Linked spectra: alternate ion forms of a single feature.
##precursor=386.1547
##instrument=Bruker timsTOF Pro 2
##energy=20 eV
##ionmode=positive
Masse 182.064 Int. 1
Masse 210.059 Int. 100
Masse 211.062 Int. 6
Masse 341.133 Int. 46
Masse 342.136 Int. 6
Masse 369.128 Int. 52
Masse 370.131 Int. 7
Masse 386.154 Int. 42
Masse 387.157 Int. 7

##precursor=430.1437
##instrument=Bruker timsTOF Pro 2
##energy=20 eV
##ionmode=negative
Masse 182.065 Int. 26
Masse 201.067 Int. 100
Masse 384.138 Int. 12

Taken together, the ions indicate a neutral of 385.1474 from 386.1547 as [M+H]+; 385.1455 from 430.1437 as [M+HCOO]-.
What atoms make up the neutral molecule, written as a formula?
C20H23N3O3S
Main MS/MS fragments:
from the [M+H]+ precursor, 369.128 C20H21N2O3S+; 341.133 C19H21N2O2S+; 210.059 C10H12NO2S+
Molecular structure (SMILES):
Cc1nc(C2CCCOC2)sc1C(=O)N1Cc2ccccc2CC1C(N)=O
